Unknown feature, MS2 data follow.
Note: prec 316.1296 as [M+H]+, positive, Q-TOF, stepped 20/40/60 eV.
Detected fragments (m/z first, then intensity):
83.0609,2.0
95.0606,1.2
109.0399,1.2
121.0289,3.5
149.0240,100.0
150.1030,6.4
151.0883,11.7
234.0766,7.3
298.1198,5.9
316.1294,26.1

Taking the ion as [M+H]+, the neutral mass is 316.1296 - 1.0073 = 315.1223 Da.
43 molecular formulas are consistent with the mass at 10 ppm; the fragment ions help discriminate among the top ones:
C9H17N9O2S -0.9 ppm, 100%
C16H17N3O4 +1.3 ppm, 100%
C11H18ClN7O2 +4.0 ppm, 100%
C10H18N7O3P +4.6 ppm, 100%
C9H14FN9O3 +6.2 ppm, 100%
Rather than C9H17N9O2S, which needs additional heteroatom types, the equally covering C16H17N3O4 is selected (+1.3 ppm, RDBE 10).
Annotated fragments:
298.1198 C16H16N3O3+, loss of water (H2O)
234.0766 C12H12NO4+, loss of C4H6N2
151.0883 C8H11N2O+, loss of C8H7NO3
150.1030 C8H12N3+, loss of C8H6O4
149.0240 C8H5O3+, loss of C8H13N3O
121.0289 C7H5O2+, loss of C9H13N3O2
Hence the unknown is O1COc2c1cccc2C(=O)NC1CCOC1c1ccnn1C, corresponding to C16H17N3O4.
